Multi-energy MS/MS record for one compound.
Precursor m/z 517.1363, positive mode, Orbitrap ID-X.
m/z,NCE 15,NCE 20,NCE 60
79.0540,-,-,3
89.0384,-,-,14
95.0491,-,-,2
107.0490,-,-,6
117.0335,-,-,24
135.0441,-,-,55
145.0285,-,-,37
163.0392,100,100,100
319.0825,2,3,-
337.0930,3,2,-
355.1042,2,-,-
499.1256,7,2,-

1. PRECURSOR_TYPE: [M+H]+
2. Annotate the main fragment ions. 163.0392 C9H7O3+; 145.0285 C9H5O2+; 135.0441 C8H7O2+; 117.0335 C8H5O+; 89.0384 C7H5+
3. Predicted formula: C25H24O12
4. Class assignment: Alcohols and polyols
5. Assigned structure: O=C(C=Cc1ccc(O)c(O)c1)OC1CC(O)(C(=O)O)CC(O)C1OC(=O)C=Cc1ccc(O)c(O)c1
6. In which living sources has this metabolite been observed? Ipomoea batatas, Cynara cardunculus, Coffea canephora, among others
